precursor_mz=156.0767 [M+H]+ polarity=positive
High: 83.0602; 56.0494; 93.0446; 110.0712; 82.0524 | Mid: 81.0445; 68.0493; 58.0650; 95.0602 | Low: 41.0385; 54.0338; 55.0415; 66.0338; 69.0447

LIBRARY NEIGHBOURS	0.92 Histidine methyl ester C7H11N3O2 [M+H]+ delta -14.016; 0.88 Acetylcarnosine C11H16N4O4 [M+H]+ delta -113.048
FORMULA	C6H9N3O2
PRECURSOR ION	C6H10N3O2+
FRAGMENTS	110.0712 C5H8N3+, 93.0446 C5H5N2+, 83.0602 C4H7N2+, 82.0524 C4H6N2+, 56.0494 C3H6N+
NP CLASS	Amino acids and Peptides > Small peptides > Aminoacids
SMILES	[nH]1cncc1CC(N)C(=O)O
NAME	L-histidine
REPORTED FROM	Caenorhabditis elegans, Phaseolus vulgaris, among others
INSTRUMENT	Orbitrap ID-X
COLLISION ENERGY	NCE 60
